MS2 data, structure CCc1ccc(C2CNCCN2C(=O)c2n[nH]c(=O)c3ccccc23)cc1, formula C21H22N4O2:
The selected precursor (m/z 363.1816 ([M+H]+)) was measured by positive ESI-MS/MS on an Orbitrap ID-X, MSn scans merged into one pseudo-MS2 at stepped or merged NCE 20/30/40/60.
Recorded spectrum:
ProductMz,Rel. Int.,ion
45.0335,86,
89.0385,27,C7H5+
90.0338,45,
116.0495,20,C8H6N+
117.0447,31,C7H5N2+
130.0287,72,C8H4NO+
145.0396,112,C8H5N2O+
148.1121,62,C10H14N+
163.0502,47,
172.0506,571,C9H6N3O+
216.0770,1000,C11H10N3O2+
363.1818,120,C21H23N4O2+
